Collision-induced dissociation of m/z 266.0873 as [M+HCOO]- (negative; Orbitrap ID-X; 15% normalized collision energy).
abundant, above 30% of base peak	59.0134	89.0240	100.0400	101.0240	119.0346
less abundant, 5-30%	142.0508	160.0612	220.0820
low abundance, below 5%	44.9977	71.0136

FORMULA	C8H15NO6
NP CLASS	Carbohydrates; Aminosugars and aminoglycosides
SMILES	CC(=O)NC1C(O)OC(CO)C(O)C1O
